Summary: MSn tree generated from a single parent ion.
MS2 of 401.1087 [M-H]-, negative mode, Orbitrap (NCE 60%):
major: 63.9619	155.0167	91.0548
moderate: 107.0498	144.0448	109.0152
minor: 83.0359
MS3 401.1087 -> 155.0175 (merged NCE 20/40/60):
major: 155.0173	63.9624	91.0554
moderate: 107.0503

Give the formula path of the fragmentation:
C19H18FN4O3S- -(C12H11FN4O)-> C7H7O2S-
Empirical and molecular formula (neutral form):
C19H19FN4O3S
SMILES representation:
c1ccc(F)cc1Cn1cnc(NC(=O)CCS(=O)(=O)c2ccc(C)cc2)n1
Q: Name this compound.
N-{1-[(3-fluorophenyl)methyl]-1H-1,2,4-triazol-3-yl}-3-(4-methylbenzenesulfonyl)propanamide
